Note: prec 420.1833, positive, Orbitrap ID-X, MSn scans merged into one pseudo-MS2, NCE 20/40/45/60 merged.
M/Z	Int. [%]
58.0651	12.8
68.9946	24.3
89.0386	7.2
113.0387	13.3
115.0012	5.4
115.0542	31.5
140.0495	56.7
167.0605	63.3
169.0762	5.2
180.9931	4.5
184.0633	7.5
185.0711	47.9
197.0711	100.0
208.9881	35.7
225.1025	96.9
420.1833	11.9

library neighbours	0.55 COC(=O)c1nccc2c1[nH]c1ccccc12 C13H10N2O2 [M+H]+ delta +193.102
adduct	[M+H]+
formula	C25H26ClN3O
precursor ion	C25H27ClN3O+
smiles	c1(=O)c2cccn2c2ccccc2n1CCCN1CCC(c2ccc(Cl)cc2)CC1
